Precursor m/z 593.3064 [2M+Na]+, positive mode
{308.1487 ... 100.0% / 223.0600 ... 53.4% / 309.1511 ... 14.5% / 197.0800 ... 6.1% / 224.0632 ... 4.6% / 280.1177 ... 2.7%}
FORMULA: C15H19N5O
SMILES: O=C(NCc1nncn1-c1ccccc1)NCC1CCC1
INSTRUMENT: Bruker timsTOF Pro 2
COLLISION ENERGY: 60 eV
CCS: 252.5
